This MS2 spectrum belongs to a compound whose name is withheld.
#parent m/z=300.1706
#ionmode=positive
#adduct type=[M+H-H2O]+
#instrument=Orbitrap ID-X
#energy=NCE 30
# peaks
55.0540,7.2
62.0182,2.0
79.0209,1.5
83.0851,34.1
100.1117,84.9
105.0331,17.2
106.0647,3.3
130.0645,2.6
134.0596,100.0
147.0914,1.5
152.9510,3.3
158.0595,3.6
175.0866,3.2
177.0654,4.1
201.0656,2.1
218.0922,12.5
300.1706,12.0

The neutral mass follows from [M+H-H2O]+ as 300.1706 + 17.0033 = 317.1739 Da.
The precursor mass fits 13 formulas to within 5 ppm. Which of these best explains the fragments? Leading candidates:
C17H23N3O3 -0.2 ppm, 98%
C11H24N7O2P +3.1 ppm, 90%
C10H20FN9O2 +4.7 ppm, 90%
Fragment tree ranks C17H23N3O3 first (-0.2 ppm, RDBE 8).
Assigned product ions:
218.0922 C11H12N3O2+, loss of C6H10
175.0866 C10H11N2O+, loss of C7H11NO
158.0595 C10H8NO+, loss of C7H14N2O
106.0647 C7H8N+, loss of C10H14N2O2
100.1117 C6H14N+, loss of C11H8N2O2
83.0851 C6H11+, loss of C11H11N3O2
55.0540 C4H7+, loss of C13H15N3O2
Give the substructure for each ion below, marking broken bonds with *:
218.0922 *NC(=O)Nc1c(C)noc1-c1ccccc1
175.0866 *Nc1c(C)noc1-c1ccccc1
158.0595 *c1c(C)noc1-c1ccccc1
100.1117 *NC(C)(C)C(*)(C)C
Best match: 3-(3-hydroxy-2,3-dimethylbutan-2-yl)-1-(3-methyl-5-phenyl-1,2-oxazol-4-yl)urea (C17H23N3O3), SMILES Cc1noc(-c2ccccc2)c1NC(=O)NC(C)(C)C(C)(C)O
